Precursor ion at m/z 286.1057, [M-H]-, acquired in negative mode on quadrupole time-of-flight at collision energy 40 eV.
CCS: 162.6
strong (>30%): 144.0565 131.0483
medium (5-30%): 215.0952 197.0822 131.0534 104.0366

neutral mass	287.1131
candidate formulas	C12H13N7O2 (-0.3 ppm), C12H21N3OS2 (+1.3 ppm), C9H22NO7P (-1.4 ppm); 30 CHNOPSFCl formulas within 10 ppm
formula	C12H13N7O2
precursor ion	C12H12N7O2-
fragments	144.0565 C8H6N3-
smiles	O=C1NCCN1C(=O)CNc1cccc(-n2cnnn2)c1
name	1-(2-{[3-(1H-1,2,3,4-tetrazol-1-yl)phenyl]amino}acetyl)imidazolidin-2-one
